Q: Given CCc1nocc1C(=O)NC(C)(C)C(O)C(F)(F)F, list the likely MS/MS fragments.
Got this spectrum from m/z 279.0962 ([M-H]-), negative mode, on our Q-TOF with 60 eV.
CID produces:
MZ = [68.9962, 81.0225, 93.0349, 95.0375, 108.0441, 110.0677, 110.0710, 126.0547, 126.0582, 137.0386]
h = [100, 10, 3, 5, 4, 2, 8, 12, 7, 6]
ion = ["CF3-", "C4H3NO-", "", "C5H5NO-", "C6H6NO-", "", "", "C4H7F3N-", "", ""]
CCS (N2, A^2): 153.7
